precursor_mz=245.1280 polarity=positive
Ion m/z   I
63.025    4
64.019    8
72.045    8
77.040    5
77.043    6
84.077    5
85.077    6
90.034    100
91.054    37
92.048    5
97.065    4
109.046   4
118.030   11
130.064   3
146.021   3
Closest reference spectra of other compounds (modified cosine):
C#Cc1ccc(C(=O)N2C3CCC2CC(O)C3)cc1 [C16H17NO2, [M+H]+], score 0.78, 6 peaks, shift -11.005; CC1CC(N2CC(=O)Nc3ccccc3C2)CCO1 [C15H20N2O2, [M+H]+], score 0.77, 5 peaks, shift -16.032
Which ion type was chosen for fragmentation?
[M+H-NH3]+
Monoisotopic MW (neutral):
261.1477
What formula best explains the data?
C14H19N3O2
Compute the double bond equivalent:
7
Identified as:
[3-(3-methylpiperidine-1-carbonyl)phenyl]urea
Write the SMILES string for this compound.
CC1CCCN(C(=O)c2cccc(NC(N)=O)c2)C1
Instrument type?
Bruker timsTOF Pro 2
Collision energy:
60 eV
Collision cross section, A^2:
156.0
